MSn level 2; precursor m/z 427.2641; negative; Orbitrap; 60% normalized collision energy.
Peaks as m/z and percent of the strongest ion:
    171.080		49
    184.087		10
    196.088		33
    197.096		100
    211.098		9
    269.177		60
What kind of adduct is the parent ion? [M-H]-. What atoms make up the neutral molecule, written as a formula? C23H36N6S. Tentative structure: CCN(CC)CCNC(=S)Nc1ccc2nc(N3CCN(CC)CC3)cc(C)c2c1. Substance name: D-I03.
